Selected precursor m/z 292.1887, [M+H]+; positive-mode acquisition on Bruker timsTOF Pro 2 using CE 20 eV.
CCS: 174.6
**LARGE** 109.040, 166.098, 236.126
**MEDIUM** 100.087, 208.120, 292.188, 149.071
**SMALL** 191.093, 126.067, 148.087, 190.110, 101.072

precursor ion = C13H22N7O+
formula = C13H21N7O
rdbe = 7
smiles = Cc1cc(C(=O)NCC(C)c2nnn[nH]2)nn1C(C)(C)C
